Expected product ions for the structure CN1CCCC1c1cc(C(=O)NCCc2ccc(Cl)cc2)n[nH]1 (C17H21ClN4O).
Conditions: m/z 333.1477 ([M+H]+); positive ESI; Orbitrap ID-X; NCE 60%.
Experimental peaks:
{"moz": [84.0804, 91.0539, 147.0547, 165.0655],
 "abundance": [100, 19, 47, 21]}
